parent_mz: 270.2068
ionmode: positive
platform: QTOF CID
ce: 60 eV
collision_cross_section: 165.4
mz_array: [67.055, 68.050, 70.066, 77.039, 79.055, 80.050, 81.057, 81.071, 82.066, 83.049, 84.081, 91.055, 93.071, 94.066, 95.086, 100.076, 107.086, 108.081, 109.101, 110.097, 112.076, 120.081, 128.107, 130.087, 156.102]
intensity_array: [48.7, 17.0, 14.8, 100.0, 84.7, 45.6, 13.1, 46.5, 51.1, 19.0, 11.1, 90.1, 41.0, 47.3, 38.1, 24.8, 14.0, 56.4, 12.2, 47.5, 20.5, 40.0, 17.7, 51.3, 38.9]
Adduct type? [M+H]+
Theoretical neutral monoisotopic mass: 269.1991
Annotated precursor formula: C15H28NO3+
Assign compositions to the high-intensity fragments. 130.087 C6H12NO2+; 108.081 C7H10N+; 91.055 C7H7+; 79.055 C6H7+; 77.039 C6H5+
Can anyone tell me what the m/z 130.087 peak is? C6H12NO2+
Assign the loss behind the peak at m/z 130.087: C9H16O
Which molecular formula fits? C15H27NO3
What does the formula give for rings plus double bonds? 3
Can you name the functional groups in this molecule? alcohol, tertiary amine, pyrrolidine
Which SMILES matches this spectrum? OCC1CC(O)CN1CC1CCC2(CCCCC2)O1
